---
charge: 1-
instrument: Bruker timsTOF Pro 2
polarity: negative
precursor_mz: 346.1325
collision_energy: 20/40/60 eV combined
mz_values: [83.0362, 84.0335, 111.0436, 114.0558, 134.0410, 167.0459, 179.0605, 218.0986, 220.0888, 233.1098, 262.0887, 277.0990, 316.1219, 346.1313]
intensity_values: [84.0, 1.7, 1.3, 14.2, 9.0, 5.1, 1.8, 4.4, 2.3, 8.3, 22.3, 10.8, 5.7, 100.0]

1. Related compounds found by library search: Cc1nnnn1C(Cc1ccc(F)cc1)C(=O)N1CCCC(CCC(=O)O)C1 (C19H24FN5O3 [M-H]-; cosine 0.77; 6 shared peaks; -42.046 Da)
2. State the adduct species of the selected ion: [M-H]-
3. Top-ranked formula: C16H18FN5O3
4. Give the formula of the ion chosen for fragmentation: C16H17FN5O3-
5. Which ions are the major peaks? 316.1219 C15H15FN5O2-, 262.0887 C14H13FNO3-, 134.0410 C8H5FN-, 114.0558 C5H8NO2-, 83.0362 C2H3N4-
6. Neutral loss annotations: CH2O (formaldehyde) to 316.1219
7. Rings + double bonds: 10
8. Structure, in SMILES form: Cc1nnnn1C(Cc1ccc(F)cc1)C(=O)N1CCC(C(=O)O)C1
